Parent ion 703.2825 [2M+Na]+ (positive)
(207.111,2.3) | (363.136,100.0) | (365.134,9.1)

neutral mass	340.1457
formula	C16H24N2O4S
smiles	CCCNC(=O)C(C)NC(=O)CCS(=O)(=O)c1ccc(C)cc1
instrument	Bruker timsTOF Pro 2
collision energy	20/40/60 eV combined
ccs	257.9
